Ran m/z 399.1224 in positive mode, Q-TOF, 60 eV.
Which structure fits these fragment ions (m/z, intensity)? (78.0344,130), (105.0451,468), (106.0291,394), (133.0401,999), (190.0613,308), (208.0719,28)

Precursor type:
[M+H]+
Provide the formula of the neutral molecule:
C20H19ClN4O3
Canonical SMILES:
Cn1c(=O)c2ccc(C(=O)N3CCCCc4cc(Cl)ccc43)nc2n(C)c1=O
